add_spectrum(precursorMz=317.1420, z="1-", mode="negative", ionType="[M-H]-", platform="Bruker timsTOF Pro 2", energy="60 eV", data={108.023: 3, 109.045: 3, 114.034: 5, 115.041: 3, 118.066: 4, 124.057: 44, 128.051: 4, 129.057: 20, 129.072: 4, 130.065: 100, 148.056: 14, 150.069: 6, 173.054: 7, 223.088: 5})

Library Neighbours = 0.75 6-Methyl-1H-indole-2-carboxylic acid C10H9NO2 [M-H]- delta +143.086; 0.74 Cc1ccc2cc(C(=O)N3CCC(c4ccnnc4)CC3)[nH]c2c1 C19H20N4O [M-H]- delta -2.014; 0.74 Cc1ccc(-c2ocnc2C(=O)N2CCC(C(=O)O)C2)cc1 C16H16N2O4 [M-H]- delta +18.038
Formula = C16H19FN4O2
Smiles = Cc1ccc(F)c(N2CCCC(n3cc(CCO)nn3)C2=O)c1
